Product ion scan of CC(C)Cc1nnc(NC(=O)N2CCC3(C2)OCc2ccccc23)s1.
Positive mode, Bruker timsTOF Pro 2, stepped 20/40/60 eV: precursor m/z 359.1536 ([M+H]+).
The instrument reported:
91.055 / 19.8 C7H7+;
103.055 / 12.0 C8H7+;
115.055 / 5.7 C9H7+;
116.060 / 4.8 C9H8+;
117.070 / 9.7 C9H9+;
118.066 / 5.8 C8H8N+;
119.050 / 4.5 C8H7O+;
129.070 / 12.2 C10H9+;
130.067 / 7.2 C9H8N+;
131.086 / 35.9 C10H11+;
132.085 / 6.1;
142.008 / 12.9 C4H4N3OS+;
146.061 / 16.7 C9H8NO+;
158.097 / 18.0 C11H12N+;
159.081 / 5.8 C11H11O+;
174.055 / 24.4 C10H8NO2+;
176.108 / 69.7 C11H14NO+;
184.054 / 100.0 C7H10N3OS+;
202.087 / 16.2 C12H12NO2+;
359.154 / 89.2 C18H23N4O2S+
